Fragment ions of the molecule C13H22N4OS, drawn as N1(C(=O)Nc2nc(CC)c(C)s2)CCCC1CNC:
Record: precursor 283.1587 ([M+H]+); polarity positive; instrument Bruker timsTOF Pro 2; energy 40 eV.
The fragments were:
big peaks: m/z 169.044 [C7H9N2OS+]
mid-size peaks: m/z 84.081 [C5H10N+], 143.064 [C6H11N2S+]
small peaks: m/z 141.012 [C5H5N2OS+], 142.033, 154.020 [C6H6N2OS+]
